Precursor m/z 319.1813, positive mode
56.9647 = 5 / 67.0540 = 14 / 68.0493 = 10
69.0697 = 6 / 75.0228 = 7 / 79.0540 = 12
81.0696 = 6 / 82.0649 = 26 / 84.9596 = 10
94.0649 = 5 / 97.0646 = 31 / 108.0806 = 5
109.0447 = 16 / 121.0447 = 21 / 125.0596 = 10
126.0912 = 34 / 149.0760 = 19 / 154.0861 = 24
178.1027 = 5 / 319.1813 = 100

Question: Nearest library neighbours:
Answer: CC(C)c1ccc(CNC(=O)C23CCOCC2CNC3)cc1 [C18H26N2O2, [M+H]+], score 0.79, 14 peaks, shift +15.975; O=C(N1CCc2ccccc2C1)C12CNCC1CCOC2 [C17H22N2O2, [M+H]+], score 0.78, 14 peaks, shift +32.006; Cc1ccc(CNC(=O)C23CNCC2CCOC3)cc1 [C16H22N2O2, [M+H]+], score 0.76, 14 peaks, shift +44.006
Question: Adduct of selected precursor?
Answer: [M+H]+
Question: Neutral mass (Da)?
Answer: 318.1744
Question: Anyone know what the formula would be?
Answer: C18H23FN2O2
Question: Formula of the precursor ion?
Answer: C18H24FN2O2+
Question: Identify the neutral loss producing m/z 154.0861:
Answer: C10H12FN
Question: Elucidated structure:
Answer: C1NCC2(C(=O)NCC3(c4ccc(F)cc4)CC3)COCCC12
Question: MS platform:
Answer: Orbitrap ID-X, MSn scans merged into one pseudo-MS2
Question: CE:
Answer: stepped or merged NCE 20/30/40/45/60
